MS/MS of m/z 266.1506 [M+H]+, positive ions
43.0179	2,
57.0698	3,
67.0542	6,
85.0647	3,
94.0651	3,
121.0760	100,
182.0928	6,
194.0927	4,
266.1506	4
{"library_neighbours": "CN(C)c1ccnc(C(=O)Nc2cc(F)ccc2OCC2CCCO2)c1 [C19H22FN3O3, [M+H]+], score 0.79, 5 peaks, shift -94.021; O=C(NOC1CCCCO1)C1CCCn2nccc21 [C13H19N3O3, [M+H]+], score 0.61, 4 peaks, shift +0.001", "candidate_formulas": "C13H19N3O3 (+2.6 ppm), C11H21F2N3S (+3.4 ppm), C12H24ClNO3 (-4.3 ppm); 5 CHNOPSFCl formulas within 5 ppm", "formula": "C13H19N3O3", "fragments": "194.0927 C9H12N3O2+, 182.0928 C8H12N3O2+, 121.0760 C7H9N2+, 67.0542 C5H7+, 57.0698 C4H9+", "groups": "amide; pyrazole", "smiles": "O(NC(=O)C1CCCc2ccnn21)C1CCOCC1", "instrument": "Orbitrap ID-X", "collision_energy": "30% (normalized)"}
